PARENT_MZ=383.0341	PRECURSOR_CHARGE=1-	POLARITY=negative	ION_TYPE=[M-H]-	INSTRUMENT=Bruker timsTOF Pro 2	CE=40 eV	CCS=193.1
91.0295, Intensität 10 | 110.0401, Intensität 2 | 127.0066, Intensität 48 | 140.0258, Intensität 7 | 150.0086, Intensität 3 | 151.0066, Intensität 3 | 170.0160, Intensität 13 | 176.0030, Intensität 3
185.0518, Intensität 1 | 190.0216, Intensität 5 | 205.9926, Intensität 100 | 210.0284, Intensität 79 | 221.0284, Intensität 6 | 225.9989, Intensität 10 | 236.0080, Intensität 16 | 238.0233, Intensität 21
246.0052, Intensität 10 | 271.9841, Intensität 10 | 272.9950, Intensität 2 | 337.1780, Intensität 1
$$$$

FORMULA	C16H9ClF4N4O
SMILES	O=C(Nc1ccc(F)cc1)c1cnn(-c2ncccc2Cl)c1C(F)(F)F
NAME	1-(3-chloropyridin-2-yl)-N-(4-fluorophenyl)-5-(trifluoromethyl)-1H-pyrazole-4-carboxamide
